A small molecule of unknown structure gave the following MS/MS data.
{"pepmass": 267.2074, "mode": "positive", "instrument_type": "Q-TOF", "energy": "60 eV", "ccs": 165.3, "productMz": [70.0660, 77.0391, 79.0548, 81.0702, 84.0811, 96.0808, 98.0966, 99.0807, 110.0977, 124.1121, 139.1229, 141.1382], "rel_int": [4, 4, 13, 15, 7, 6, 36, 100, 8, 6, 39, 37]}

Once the [M+H]+ adduct is accounted for, M = 267.2074 - 1.0073 = 266.2001 Da.
Candidates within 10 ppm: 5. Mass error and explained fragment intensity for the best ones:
C8H26N8S 0.0 ppm, 31%
C15H26N2O2 +2.6 ppm, 100%
C8H23FN8O +8.4 ppm, 72%
Scoring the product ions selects C15H26N2O2 (mass error +2.6 ppm, RDBE 4).
Here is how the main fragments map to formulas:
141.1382 C8H17N2+, loss of C7H10O2
139.1229 C8H15N2+, loss of C7H12O2
99.0807 C6H11O+, loss of C9H16N2O
98.0966 C6H12N+, loss of C9H15NO2
81.0702 C6H9+, loss of C9H18N2O2
Substructure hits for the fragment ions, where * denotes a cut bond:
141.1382 *N1CCN2CCCCC2C1
139.1229 *N1CCN2CCCCC2C1
99.0807 *C1(C)CCCCO1
The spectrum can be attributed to 2-(2-methyloxane-2-carbonyl)-octahydro-1H-pyrido[1,2-a]pyrazine, C15H26N2O2, CC1(C(=O)N2CCN3CCCCC3C2)CCCCO1.
